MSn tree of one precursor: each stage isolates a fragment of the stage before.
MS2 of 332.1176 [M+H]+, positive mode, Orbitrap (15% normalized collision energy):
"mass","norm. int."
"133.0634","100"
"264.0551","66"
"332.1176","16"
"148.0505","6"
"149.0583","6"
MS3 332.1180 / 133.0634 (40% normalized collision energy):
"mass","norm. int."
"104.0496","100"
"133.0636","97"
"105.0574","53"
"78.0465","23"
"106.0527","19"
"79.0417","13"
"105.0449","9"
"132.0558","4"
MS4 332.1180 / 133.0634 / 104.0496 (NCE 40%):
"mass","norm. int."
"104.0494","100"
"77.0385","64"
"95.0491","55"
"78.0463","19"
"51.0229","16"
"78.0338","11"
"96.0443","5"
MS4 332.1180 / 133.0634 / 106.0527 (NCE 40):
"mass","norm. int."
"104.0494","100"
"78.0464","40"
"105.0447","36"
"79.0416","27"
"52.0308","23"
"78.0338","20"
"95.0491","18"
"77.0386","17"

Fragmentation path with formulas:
C15H18N5O2S+, minus C8H11N2O2S gives C7H7N3+, minus HN2 gives C7H6N+
C15H18N5O2S+, minus C8H11N2O2S gives C7H7N3+, minus CHN gives C6H6N2+
{"formula": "C15H17N5O2S", "smiles": "O=S(=O)(Nc1cccc2cn[nH]c12)c1ccnn1CC1CCC1"}
